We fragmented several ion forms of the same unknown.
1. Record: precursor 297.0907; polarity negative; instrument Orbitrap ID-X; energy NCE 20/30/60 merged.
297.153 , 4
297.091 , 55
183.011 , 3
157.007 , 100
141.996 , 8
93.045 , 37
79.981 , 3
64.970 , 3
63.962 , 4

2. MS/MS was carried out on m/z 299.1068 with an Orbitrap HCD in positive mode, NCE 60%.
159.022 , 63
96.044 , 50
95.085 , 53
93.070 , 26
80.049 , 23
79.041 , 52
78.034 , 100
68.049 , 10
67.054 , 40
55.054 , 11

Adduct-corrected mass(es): 298.0980 from 297.0907 as [M-H]-, 298.0995 from 299.1068 as [M+H]+.
What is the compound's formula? C13H18N2O4S. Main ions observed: from the [M-H]- precursor, 183.011 C8H7O3S-; 157.007 C5H5N2O2S-; 141.996 C5H4NO2S-; 79.981 H2NO2S-; 63.962 O2S-. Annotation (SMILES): O=C(O)C1CCC(CNS(=O)(=O)c2cccnc2)CC1.
